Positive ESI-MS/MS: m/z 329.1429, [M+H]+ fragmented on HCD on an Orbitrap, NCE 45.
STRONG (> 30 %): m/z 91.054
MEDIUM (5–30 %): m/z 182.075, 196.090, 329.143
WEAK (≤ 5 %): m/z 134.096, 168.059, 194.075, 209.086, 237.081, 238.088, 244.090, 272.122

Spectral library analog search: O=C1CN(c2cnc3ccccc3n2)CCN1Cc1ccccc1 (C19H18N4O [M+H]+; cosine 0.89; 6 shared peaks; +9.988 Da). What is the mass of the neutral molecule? 328.1358. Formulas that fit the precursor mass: C17H20N4OS (-0.5 ppm), C12H23F2N2O4P (-2.2 ppm), C16H24O5S (+3.6 ppm), C14H27ClFO3P (-4.3 ppm); 24 CHNOPSFCl formulas within 5 ppm. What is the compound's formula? C17H20N4OS. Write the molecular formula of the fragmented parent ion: C17H21N4OS+. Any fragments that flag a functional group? 91.054 = benzyl/tropylium. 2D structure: CSc1nc(C)cc(N2CCN(Cc3ccccc3)C(=O)C2)n1.
